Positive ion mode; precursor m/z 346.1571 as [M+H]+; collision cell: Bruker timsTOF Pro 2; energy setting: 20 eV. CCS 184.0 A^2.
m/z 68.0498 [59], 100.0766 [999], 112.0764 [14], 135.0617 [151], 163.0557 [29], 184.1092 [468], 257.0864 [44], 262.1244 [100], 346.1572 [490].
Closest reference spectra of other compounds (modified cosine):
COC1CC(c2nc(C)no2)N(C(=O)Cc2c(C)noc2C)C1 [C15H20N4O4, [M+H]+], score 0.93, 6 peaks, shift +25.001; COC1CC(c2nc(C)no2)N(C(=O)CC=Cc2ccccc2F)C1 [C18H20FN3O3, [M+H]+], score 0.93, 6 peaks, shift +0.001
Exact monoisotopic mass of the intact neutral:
345.1489
Give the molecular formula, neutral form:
C18H20FN3O3
Main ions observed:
262.1244 C15H17FNO2+, 135.0617 C9H8F+, 100.0766 C5H10NO+
In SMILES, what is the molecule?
n1c(C)noc1C1CC(OC)CN1C(=O)CC=Cc1cccc(F)c1
